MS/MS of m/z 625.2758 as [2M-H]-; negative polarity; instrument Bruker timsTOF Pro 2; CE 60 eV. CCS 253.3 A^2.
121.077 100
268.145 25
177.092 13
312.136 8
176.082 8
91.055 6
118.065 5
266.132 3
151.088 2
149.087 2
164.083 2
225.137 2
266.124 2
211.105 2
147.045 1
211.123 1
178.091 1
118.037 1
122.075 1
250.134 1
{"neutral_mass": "313.1426", "formula": "C17H19N3O3", "smiles": "CCc1nnc(C)cc1C(=O)NC(Cc1ccccc1)C(=O)O", "name": "(2R)-2-[(3-ethyl-6-methylpyridazin-4-yl)formamido]-3-phenylpropanoic acid"}
